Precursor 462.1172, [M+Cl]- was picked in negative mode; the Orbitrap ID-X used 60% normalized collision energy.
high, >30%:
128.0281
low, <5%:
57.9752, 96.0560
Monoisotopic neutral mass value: 427.1478. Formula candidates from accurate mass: C21H22FN5O2S (-0.1 ppm), C15H30ClN5O3S2 (-0.1 ppm), C16H25F3N3O5P (-1.4 ppm); 86 CHNOPSFCl formulas within 5 ppm. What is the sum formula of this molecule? C21H22FN5O2S. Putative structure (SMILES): CCc1nc2sc(C(c3ccco3)N3CCN(c4ccccc4F)CC3)c(O)n2n1.
